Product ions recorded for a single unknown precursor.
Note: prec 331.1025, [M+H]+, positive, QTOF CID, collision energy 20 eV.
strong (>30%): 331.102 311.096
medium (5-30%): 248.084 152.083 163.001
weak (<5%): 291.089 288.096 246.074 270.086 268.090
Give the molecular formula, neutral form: C13H13F3N4O3. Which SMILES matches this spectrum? Nc1nnc(C2CCCN(C(=O)c3ccoc3C(F)(F)F)C2)o1.
